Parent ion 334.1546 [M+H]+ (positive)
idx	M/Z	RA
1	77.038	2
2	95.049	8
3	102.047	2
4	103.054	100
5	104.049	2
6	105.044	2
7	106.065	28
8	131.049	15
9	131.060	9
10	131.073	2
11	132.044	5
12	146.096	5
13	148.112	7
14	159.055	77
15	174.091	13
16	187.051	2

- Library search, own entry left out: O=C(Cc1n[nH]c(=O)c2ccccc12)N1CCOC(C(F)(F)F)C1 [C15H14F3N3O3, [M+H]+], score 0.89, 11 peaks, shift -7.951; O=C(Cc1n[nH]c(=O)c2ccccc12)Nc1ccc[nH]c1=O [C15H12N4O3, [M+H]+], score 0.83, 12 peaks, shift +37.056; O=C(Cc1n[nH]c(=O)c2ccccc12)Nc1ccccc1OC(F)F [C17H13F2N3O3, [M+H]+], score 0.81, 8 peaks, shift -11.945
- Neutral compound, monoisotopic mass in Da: 333.1477
- Neutral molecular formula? C20H19N3O2
- Which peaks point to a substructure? 77.038 = phenyl
- Which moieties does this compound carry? amide; benzene ring
- What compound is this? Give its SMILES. CC1Cc2ccccc2N(C(=O)Cc2n[nH]c(=O)c3ccccc23)C1
- Which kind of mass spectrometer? Orbitrap ID-X
- Collision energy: 60% (normalized)
